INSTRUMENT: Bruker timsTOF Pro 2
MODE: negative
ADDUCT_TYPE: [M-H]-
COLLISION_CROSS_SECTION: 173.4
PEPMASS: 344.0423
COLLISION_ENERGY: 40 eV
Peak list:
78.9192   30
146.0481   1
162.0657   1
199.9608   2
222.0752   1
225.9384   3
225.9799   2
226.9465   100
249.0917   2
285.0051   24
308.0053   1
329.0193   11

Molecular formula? C13H17BrFN3O2
Compound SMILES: COc1ncc(NC(=O)N2CCC(CF)C2)c(C)c1Br
